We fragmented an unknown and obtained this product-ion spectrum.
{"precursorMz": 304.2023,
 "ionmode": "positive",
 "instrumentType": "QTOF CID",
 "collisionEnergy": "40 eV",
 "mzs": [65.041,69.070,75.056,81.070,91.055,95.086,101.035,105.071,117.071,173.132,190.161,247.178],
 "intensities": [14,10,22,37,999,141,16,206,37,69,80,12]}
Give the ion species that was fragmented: [M+H]+. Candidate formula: C17H25N3O2. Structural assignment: CNC(=O)NCC(=O)NCC1(Cc2ccccc2)CCCC1. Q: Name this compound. N-[(1-benzylcyclopentyl)methyl]-2-[(methylcarbamoyl)amino]acetamide.
